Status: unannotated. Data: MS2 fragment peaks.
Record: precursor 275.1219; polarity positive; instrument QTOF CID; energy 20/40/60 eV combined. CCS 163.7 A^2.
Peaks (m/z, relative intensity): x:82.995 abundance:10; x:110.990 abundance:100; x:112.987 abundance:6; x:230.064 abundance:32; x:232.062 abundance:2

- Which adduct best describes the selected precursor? [M+H]+
- How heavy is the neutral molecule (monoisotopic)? 274.1140
- Formula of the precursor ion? C15H19N2OS+
- Major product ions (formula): 230.064 C13H12NOS+; 110.990 C5H3OS+; 82.995 C4H3S+
- Which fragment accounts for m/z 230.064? C13H12NOS+
- What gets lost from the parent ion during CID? C2H7N (dimethylamine or ethylamine) to 230.064
- Predicted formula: C15H18N2OS
- IHD? 8
- Groups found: amide, tertiary amine, benzene ring, thiophene
- What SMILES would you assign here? C(NC(=O)c1ccsc1)C(c1ccccc1)N(C)C
